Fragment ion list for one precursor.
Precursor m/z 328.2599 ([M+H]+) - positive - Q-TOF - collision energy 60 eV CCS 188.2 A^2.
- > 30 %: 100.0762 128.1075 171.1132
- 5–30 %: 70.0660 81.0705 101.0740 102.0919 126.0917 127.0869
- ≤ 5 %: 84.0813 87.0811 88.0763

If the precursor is [M+H]+, then M = 328.2599 - 1.0073 = 327.2526 Da.
10 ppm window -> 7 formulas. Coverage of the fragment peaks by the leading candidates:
C17H33N3O3 +1.3 ppm, 94%
C15H30FN7 -6.3 ppm, 8%
C13H29N9O +9.5 ppm, 78%
Note: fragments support C17H33N3O3 best. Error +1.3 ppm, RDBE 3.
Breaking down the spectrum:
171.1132 C8H15N2O2+, loss of C9H19NO
128.1075 C7H14NO+, loss of C10H20N2O2
127.0869 C6H11N2O+, loss of C11H23NO2
126.0917 C7H12NO+, loss of C10H22N2O2
102.0919 C5H12NO+, loss of C12H22N2O2
100.0762 C5H10NO+, loss of C12H24N2O2; methylene-morpholinium
81.0705 C6H9+, loss of C11H25N3O3
Note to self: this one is CC(C)(C)C1CC(NC(=O)NCCCN2CCOCC2)CCO1, C17H33N3O3.
